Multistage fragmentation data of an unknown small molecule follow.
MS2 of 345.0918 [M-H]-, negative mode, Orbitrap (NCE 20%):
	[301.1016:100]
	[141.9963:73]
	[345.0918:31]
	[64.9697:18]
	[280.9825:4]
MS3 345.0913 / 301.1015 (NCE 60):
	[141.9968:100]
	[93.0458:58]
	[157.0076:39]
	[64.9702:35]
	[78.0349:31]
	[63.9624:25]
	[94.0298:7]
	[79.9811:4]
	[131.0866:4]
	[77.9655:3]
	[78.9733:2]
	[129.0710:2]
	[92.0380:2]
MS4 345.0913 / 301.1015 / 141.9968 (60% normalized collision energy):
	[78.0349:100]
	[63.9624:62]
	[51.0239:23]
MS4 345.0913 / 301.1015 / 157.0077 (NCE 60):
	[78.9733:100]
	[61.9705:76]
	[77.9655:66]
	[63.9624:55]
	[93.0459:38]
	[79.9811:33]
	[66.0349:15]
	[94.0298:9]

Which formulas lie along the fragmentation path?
C17H17N2O4S-, minus CO2 gives C16H17N2O2S-, minus C11H13N gives C5H4NO2S-
C17H17N2O4S-, minus CO2 gives C16H17N2O2S-, minus C11H12 gives C5H5N2O2S-
FORMULA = C17H18N2O4S
SMILES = C1CC(Cc2ccccc2)CN1S(=O)(=O)c1cncc(C(=O)O)c1
